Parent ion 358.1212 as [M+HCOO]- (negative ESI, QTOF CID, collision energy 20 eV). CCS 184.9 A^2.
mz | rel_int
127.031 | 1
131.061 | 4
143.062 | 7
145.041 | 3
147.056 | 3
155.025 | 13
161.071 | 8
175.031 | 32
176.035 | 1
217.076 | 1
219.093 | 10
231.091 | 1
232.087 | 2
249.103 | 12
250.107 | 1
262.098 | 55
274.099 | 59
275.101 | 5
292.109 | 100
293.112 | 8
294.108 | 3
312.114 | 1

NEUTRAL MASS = 313.1227
CANDIDATE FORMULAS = C9H18ClF2N7O (+0.2 ppm), C8H18F2N7O2P (+0.7 ppm), C17H16FN3O2 (+1.1 ppm), C11H22Cl2FN5 (-2.0 ppm), C16H21ClFNO2 (-4.8 ppm); 35 CHNOPSFCl formulas within 10 ppm
FORMULA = C17H16FN3O2
PRECURSOR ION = C18H17FN3O4-
GROUPS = alcohol; nitrile; urea; benzene ring; aryl fluoride
SMILES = N#Cc1ccc(F)c(CNC(=O)NC(CO)c2ccccc2)c1
NAME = 3-[(5-cyano-2-fluorophenyl)methyl]-1-(2-hydroxy-1-phenylethyl)urea
